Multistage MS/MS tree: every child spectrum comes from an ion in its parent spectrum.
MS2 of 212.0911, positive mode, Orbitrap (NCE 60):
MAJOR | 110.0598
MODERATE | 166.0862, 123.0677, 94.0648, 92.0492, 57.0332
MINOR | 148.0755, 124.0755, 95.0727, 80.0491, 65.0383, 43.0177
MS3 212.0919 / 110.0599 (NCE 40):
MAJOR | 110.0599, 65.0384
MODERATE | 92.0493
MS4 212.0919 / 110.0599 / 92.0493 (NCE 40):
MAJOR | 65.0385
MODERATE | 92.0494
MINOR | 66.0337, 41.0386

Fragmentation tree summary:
C10H14NO4+, minus C4H6O3 gives C6H8NO+, minus H2O gives C6H6N+
{"adduct": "[M+H]+", "formula": "C10H13NO4", "smiles": "Cc1cccc(=O)n1CC(C)(O)C(=O)O"}
